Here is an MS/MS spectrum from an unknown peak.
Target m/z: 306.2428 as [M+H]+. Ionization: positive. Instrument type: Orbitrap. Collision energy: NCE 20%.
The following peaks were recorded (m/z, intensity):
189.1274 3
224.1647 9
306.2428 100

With [M+H]+ as the ion type, we get M = 306.2428 - 1.0073 = 305.2355.
Formula: C19H31NO2, +0.1 ppm, RDBE 5 (one of 4 candidates at 5 ppm).
Observed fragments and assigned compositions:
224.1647 C13H22NO2+, loss of C6H10
189.1274 C13H17O+, loss of C6H15NO
Bond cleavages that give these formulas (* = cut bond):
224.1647 *NCC(O)COc1cc(C)ccc1C(C)C
189.1274 *CC(*)COc1cc(C)ccc1C(C)C
Solution: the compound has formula C19H31NO2 and SMILES Cc1ccc(C(C)C)c(OCC(O)CNC2CCCCC2)c1.
